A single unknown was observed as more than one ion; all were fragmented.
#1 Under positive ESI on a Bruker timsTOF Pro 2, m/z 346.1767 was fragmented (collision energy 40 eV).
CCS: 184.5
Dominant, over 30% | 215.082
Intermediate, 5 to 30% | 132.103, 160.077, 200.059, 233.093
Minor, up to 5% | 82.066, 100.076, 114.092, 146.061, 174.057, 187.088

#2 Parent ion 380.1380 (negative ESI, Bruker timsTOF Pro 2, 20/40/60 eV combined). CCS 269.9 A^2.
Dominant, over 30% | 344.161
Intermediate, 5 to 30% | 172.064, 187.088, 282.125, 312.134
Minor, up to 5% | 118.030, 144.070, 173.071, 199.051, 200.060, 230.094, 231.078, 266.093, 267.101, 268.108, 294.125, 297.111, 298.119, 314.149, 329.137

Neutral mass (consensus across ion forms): 345.1694 from 346.1767 as [M+H]+, 345.1686 from 380.1380 as [M+Cl]-
formula: C18H23N3O4
fragments: from the [M+Cl]- precursor, 344.161 C18H22N3O4-, 312.134 C17H18N3O3-, 282.125 C16H16N3O2-, 187.088 C11H11N2O-, 173.071 C10H9N2O-
smiles: COc1cccc(-c2nc(C(=O)N3CC(OC)CC3CO)c(C)[nH]2)c1
